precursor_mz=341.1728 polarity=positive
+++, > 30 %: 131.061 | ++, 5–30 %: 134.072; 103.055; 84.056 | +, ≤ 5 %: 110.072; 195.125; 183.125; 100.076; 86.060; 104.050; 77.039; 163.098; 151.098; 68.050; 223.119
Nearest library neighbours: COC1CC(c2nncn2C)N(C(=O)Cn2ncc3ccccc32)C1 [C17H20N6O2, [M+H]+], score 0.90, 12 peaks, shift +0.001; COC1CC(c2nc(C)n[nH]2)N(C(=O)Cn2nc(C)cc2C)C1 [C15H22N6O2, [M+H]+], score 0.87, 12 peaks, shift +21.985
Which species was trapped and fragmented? [M+H]+
Molecular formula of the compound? C17H20N6O2
Annotated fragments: 195.125 C9H15N4O+; 183.125 C8H15N4O+; 134.072 C7H8N3+; 131.061 C8H7N2+; 110.072 C5H8N3+; 100.076 C5H10NO+; 86.060 C4H8NO+; 84.056 C3H6N3+
Key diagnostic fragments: 77.039 = phenyl
Assigned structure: c1nn(CC(=O)N2CC(OC)CC2c2nc(C)n[nH]2)c2ccccc12
Instrument: Bruker timsTOF Pro 2
Energy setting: 40 eV
CCS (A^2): 180.1
